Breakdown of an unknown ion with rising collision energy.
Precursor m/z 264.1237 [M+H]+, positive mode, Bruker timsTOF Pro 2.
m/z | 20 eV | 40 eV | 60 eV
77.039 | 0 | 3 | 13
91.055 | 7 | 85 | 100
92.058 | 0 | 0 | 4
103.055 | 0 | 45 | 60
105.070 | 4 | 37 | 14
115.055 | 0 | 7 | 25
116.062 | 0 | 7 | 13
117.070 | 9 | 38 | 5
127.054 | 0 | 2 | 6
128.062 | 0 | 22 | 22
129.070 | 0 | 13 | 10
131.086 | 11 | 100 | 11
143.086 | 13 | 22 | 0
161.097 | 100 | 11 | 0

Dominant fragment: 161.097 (C11H13O+) at low energy, 91.055 (C7H7+) at high energy.
Fragments	161.097 C11H13O+, 143.086 C11H11+, 131.086 C10H11+, 129.070 C10H9+, 128.062 C10H8+, 117.070 C9H9+, 116.062 C9H8+, 115.055 C9H7+
Formula	C14H17NO4
Smiles	O=C(O)CNC(=O)C1(c2ccccc2)CCOCC1
